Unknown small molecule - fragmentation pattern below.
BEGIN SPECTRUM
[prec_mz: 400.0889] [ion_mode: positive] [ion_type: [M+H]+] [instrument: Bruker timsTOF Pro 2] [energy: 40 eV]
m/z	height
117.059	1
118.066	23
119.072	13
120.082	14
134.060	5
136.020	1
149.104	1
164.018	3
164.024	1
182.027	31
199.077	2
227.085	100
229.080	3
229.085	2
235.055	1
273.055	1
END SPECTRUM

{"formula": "C17H19ClFN3O3S", "smiles": "Cc1ccc(NCC(=O)Nc2ccc(Cl)cc2F)cc1S(=O)(=O)N(C)C"}
